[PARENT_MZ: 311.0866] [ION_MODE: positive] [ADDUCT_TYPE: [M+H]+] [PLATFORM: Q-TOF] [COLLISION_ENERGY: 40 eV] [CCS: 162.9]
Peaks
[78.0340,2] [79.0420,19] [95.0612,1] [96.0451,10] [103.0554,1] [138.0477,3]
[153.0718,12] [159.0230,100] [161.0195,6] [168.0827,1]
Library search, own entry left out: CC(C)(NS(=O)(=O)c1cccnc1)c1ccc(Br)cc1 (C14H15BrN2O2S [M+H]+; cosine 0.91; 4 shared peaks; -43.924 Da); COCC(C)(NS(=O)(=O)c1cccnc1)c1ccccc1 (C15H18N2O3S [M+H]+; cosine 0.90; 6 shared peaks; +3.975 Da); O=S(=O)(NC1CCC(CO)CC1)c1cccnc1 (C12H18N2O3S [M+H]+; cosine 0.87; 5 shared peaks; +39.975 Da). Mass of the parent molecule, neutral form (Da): 310.0787. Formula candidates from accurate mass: C14H15FN2O3S (+1.9 ppm), C12H20FO4PS (-3.5 ppm), C11H14ClF3N4O (-4.8 ppm), C8H16Cl2N8O (-10.0 ppm); 65 CHNOPSFCl formulas within 10 ppm. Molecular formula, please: C14H15FN2O3S. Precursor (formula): C14H16FN2O3S+. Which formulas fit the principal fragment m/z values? 153.0718 C9H10FO+, 79.0420 C5H5N+. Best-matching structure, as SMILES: COc1ccc(C(C)NS(=O)(=O)c2cccnc2)cc1F.
